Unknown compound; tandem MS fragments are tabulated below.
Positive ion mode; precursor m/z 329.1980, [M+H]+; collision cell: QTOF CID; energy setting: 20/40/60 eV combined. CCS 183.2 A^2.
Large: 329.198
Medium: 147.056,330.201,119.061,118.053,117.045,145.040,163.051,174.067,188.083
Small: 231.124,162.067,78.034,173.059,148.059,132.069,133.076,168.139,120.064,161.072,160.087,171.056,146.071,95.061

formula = C18H24N4O2
groups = amide, pyridine, piperazine, imidazole
smiles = CC(C)CCC(=O)N1CCN(C(=O)c2ccc3nccn3c2)CC1
name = 1-(4-{imidazo[1,2-a]pyridine-6-carbonyl}piperazin-1-yl)-4-methylpentan-1-one
